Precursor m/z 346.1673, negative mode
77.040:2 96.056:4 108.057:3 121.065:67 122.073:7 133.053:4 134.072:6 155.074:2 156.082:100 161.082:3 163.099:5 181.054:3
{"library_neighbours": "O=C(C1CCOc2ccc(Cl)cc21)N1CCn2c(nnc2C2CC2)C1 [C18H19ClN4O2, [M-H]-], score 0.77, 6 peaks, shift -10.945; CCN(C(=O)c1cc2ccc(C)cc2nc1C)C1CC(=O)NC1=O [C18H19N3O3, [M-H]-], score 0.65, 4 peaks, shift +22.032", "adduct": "[M-H]-", "candidate_formulas": "C20H21N5O (-0.1 ppm), C12H23ClFN9 (-0.9 ppm), C10H27FN5O5P (+3.4 ppm), C16H29NO5S (-6.0 ppm); 38 CHNOPSFCl formulas within 10 ppm", "formula": "C20H21N5O", "fragments": "163.099 C8H11N4-; 161.082 C8H9N4-; 156.082 C11H10N-; 134.072 C7H8N3-; 133.053 C6H5N4-; 122.073 C6H8N3-; 96.056 C4H6N3-", "smiles": "O=C(c1c[nH]cc1Cc1ccccc1)N1CCn2c(nnc2C2CC2)C1", "instrument": "Bruker timsTOF Pro 2", "collision_energy": "60 eV", "ccs": "183.9"}
